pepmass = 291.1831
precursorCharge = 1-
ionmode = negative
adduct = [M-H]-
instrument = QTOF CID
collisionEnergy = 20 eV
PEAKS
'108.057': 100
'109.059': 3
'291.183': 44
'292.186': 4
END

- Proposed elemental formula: C15H24N4O2
- Note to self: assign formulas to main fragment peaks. 108.057 C5H6N3-
- Compute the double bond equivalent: 6
- Compound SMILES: C1CC(CCNC(=O)Nc2ccnnc2C)OCC1(C)C
